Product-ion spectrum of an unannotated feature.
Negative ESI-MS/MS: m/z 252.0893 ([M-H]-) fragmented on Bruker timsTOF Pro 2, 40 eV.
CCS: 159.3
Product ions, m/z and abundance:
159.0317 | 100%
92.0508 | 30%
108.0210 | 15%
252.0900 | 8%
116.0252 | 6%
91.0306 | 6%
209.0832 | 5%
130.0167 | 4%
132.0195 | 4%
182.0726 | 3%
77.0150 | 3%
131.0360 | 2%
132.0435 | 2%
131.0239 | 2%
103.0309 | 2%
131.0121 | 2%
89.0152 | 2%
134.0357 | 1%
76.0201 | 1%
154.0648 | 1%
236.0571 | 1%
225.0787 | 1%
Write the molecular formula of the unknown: C13H11N5O. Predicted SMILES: Cc1cncc(C(=O)Nc2ccc3nncn3c2)c1.
